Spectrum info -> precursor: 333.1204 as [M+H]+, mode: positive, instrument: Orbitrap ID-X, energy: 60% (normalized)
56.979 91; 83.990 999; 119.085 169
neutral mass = 332.1129
formula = C16H20N4S2
fragments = 119.085 C9H11+, 56.979 C2HS+
smiles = CCCSCc1nnc2sc(Cc3ccc(C)c(C)c3)nn12
